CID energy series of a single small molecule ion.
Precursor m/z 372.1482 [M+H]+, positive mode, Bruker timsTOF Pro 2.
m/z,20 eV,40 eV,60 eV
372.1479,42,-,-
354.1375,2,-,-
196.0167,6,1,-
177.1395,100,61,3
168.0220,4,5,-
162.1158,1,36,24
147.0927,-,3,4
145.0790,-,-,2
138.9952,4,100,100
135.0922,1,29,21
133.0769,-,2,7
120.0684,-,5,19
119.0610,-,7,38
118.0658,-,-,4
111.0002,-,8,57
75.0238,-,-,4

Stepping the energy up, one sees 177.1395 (C11H17N2+) lose its lead to 138.9952 (C7H4ClO+).
fragments: 177.1395 C11H17N2+; 162.1158 C10H14N2+; 138.9952 C7H4ClO+; 135.0922 C8H11N2+; 120.0684 C7H8N2+; 119.0610 C7H7N2+; 111.0002 C6H4Cl+
formula: C20H22ClN3O2
smiles: CC1CN(C)c2ccccc2N(C(=O)CNC(=O)c2cccc(Cl)c2)C1
